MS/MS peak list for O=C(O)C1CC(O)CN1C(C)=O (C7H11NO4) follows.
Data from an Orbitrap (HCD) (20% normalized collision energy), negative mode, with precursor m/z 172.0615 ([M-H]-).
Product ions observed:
72.0450 (15), 100.0399 (20), 130.0504 (100), 172.0610 (11)
